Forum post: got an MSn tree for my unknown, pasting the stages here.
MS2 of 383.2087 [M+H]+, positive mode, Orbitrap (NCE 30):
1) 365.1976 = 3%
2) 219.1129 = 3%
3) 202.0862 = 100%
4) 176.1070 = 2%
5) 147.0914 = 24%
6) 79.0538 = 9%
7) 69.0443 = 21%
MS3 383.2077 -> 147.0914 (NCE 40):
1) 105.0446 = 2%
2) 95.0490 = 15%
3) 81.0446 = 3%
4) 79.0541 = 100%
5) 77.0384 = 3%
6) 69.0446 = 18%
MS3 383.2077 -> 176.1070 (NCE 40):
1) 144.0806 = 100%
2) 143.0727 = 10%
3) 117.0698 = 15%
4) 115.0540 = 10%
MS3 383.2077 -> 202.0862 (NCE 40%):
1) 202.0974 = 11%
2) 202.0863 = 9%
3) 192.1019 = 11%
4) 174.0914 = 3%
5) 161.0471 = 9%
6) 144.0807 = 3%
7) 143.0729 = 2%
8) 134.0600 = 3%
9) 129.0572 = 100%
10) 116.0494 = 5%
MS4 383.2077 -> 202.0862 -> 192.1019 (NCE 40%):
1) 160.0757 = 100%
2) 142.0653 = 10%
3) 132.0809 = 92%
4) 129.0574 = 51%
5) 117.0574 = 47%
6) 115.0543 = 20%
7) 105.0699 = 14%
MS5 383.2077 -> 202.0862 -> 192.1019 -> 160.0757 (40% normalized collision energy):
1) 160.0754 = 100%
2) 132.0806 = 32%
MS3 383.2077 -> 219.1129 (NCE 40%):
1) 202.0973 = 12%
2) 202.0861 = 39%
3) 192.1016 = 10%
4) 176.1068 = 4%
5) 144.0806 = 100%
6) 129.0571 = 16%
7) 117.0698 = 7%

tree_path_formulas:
C21H27N4O3+ -(C12H16N2O3)-> C9H11N2+
C21H27N4O3+ -(C10H13N3O2)-> C11H14NO+
C21H27N4O3+ -(C9H15N3O)-> C12H12NO2+
C21H27N4O3+ -(C9H12N2O)-> C12H15N2O2+
Question: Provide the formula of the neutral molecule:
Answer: C21H26N4O3
Question: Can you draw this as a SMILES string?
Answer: COCCn1ccc2c(C(=O)NC3CC(Cn4cccn4)CC3O)cccc21
